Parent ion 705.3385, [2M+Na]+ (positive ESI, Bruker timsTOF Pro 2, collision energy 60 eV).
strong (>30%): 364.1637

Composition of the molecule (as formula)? C19H23N3O3.
